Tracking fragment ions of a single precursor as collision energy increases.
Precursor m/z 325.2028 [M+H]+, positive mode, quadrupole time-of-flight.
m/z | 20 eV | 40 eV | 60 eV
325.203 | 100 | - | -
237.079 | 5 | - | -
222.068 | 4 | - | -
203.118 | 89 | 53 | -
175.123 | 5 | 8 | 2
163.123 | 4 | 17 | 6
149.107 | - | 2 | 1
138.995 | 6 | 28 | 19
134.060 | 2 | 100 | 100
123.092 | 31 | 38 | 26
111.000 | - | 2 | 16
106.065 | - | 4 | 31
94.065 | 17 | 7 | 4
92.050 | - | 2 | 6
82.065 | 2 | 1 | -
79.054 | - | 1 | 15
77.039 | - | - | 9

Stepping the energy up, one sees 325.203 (C19H25N4O+) lose its lead to 134.060 (C8H8NO+).
Q: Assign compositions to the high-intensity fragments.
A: 203.118 C12H15N2O+, 163.123 C10H15N2+, 134.060 C8H8NO+, 123.092 C7H11N2+, 106.065 C7H8N+, 94.065 C6H8N+, 79.054 C6H7+
Q: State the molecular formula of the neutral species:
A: C19H24N4O
Q: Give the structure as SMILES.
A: NC(=O)c1cccc(CN2CCCC2c2nc3c([nH]2)CCCC3)c1
